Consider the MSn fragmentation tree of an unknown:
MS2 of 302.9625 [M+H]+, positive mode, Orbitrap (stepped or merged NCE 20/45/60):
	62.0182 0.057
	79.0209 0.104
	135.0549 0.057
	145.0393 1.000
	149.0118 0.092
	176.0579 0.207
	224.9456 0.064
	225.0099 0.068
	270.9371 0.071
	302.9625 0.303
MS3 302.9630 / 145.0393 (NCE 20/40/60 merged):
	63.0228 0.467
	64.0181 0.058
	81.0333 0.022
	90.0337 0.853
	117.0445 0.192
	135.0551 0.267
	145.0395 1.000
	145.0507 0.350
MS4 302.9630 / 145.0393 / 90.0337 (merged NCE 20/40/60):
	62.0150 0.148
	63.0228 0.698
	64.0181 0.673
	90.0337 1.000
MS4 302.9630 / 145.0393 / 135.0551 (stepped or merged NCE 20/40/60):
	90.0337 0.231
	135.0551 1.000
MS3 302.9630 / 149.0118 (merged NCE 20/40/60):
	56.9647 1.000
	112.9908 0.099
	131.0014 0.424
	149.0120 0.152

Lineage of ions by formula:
C9H8IN2O2+, minus CH3IO gives C8H5N2O+, minus C2HNO gives C6H4N+
formula: C9H7IN2O2
smiles: COC(=O)c1cccc2n[nH]c(I)c12
